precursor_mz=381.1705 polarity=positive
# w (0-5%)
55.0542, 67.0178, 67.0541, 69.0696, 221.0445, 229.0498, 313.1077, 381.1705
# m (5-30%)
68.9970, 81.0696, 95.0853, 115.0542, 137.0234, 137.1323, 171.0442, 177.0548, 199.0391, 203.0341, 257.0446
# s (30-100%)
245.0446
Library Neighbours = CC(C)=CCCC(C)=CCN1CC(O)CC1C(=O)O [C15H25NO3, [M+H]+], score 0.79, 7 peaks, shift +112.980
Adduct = [M+H]+
Candidate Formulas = C20H25FO6 (-0.8 ppm), C23H24O5 (+2.2 ppm), C15H28N2O7S (+3.9 ppm), C15H29ClN4O3S (-4.4 ppm), C18H25ClN4O3 (+4.5 ppm); 46 CHNOPSFCl formulas within 5 ppm
Formula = C23H24O5
Fragments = 257.0446 C14H9O5+; 245.0446 C13H9O5+; 199.0391 C12H7O3+; 137.1323 C10H17+; 81.0696 C6H9+
Diagnostic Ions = 69.0696 = prenyl cation
Class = Organoheterocyclic compounds > Benzopyrans > 1-benzopyrans
Np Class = Shikimates and Phenylpropanoids / Xanthones / Plant xanthones
Smiles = CC(C)=CCCC(C)=CCOc1ccc2oc3cc(O)cc(O)c3c(=O)c2c1
Name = 7-[(2E)-3,7-dimethylocta-2,6-dienoxy]-1,3-dihydroxyxanthen-9-one
Main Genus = Cratoxylum
Instrument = Orbitrap ID-X, MSn scans merged into one pseudo-MS2
Collision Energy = merged NCE 20/30/40/60
